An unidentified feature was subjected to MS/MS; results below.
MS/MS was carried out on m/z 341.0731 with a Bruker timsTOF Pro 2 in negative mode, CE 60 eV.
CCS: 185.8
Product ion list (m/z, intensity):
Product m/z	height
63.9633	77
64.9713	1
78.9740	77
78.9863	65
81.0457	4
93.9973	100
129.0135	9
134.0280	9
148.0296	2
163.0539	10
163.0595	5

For [M-H]- the neutral molecule weighs 341.0731 + 1.0073 = 342.0804.
Elemental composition C15H19ClN2O3S (-0.3 ppm, RDBE 7), picked from 103 formulas within 10 ppm.
Fragment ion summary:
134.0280 C4H8NO2S-, loss of C11H10ClNO
129.0135 C4H5N2OS-, loss of C11H13ClO2
93.9973 CH4NO2S-, loss of C14H14ClNO
81.0457 C4H5N2-, loss of C11H13ClO3S
78.9863 CH3O2S-, loss of C14H15ClN2O
78.9740 HNO2S-, loss of C15H17ClNO
63.9633 O2S-, loss of C15H18ClN2O
Substructures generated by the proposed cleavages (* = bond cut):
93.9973 *NS(C)(=O)=O
81.0457 *NC1CCN(*)C1
78.9863 *S(C)(=O)=O
78.9740 *NS(*)(=O)=O
The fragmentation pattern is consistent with CS(=O)(=O)NC1CCN(C(=O)C2CC2c2ccc(Cl)cc2)C1, formula C15H19ClN2O3S.
